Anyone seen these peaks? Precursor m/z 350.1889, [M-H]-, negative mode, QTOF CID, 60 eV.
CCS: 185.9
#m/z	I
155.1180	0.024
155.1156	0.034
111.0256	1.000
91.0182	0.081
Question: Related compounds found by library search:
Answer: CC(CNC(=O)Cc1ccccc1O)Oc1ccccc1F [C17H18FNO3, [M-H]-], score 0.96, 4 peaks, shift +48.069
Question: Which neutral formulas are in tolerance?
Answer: C18H26FN3O3 (+1.0 ppm), C17H31ClFNO3 (-4.2 ppm), C26H25N (-7.2 ppm), C15H30FN3O3S (-8.6 ppm); 31 CHNOPSFCl formulas within 10 ppm
Question: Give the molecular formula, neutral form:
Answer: C18H26FN3O3
Question: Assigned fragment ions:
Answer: 111.0256 C6H4FO-; 91.0182 C6H3O-
Question: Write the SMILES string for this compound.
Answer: CCNC(=O)C1CCCN(C(=O)NC(C)COc2ccc(F)cc2)C1
